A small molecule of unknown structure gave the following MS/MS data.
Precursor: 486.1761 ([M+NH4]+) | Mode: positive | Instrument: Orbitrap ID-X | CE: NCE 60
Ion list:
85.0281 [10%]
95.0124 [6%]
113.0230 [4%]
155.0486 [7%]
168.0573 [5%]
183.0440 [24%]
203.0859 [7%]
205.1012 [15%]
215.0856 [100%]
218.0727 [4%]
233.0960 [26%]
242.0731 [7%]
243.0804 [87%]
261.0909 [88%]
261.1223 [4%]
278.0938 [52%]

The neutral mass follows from [M+NH4]+ as 486.1761 - 18.0338 = 468.1423 Da.
There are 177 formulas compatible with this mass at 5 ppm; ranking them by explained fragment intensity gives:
C20H21N8O4P -0.1 ppm, 100%
C19H17FN10O4 +1.0 ppm, 100%
C25H24O9 +0.5 ppm, 97%
Candidate C25H24O9 preferred (+0.5 ppm, RDBE 14); candidates such as C20H21N8O4P achieve the same coverage only with more heteroatom kinds.
Peak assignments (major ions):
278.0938 C18H14O3+, loss of C7H14NO6
261.0909 C18H13O2+, loss of C7H15NO7
243.0804 C18H11O+, loss of C7H17NO8
233.0960 C17H13O+, loss of C8H15NO8
215.0856 C17H11+, loss of C8H17NO9
Compound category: Benzenoids > Benzene and substituted derivatives > Terphenyls
Spectrum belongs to Echoside B (C25H24O9); structure given as COc1c(-c2ccccc2)cc(OC2OC(C(=O)O)C(O)C(O)C2O)c(-c2ccccc2)c1O.
